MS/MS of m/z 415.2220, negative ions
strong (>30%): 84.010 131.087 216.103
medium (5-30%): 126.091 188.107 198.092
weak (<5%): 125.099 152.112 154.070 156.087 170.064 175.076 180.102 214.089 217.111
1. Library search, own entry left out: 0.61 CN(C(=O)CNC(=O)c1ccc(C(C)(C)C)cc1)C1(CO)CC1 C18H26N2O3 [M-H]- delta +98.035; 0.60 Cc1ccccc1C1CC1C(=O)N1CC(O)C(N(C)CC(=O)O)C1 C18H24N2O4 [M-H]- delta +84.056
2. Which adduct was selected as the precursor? [M+HCOO]-
3. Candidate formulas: C22H33ClF2 (-0.2 ppm), C15H27FN8O2 (-0.8 ppm), C16H35ClN2O5 (+0.9 ppm), C22H30N2O3 (-5.0 ppm), C19H37Cl2FO (+8.8 ppm); 43 CHNOPSFCl formulas within 10 ppm
4. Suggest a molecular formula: C22H30N2O3
5. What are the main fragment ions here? 216.103 C13H14NO2-, 198.092 C13H12NO-, 188.107 C12H14NO-, 180.102 C10H14NO2-, 131.087 C10H11-, 126.091 C7H12NO-, 84.010 C3H2NO2-
6. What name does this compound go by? rac-3-cyclobutyl-N-[(3R,4S)-4-hydroxy-1-(5,6,7,8-tetrahydronaphthalene-1-carbonyl)pyrrolidin-3-yl]propanamide
7. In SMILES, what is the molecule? O=C(CCC1CCC1)NC1CN(C(=O)c2cccc3c2CCCC3)CC1O
8. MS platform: Bruker timsTOF Pro 2
9. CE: 60 eV
10. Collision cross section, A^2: 207.0
